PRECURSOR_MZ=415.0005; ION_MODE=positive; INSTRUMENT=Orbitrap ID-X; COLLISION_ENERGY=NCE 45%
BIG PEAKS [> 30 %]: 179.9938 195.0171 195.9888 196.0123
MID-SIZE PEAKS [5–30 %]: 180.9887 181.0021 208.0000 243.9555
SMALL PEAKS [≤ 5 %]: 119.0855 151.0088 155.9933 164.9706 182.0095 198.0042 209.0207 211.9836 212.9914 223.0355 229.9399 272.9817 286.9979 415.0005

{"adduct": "[M+H]+", "formula": "C16H15ClN2O3S3", "smiles": "CSc1nc2ccc(S(=O)(=O)NCCOc3ccc(Cl)cc3)cc2s1", "name": "N-[2-(4-chlorophenoxy)ethyl]-2-(methylsulfanyl)-1,3-benzothiazole-6-sulfonamide"}
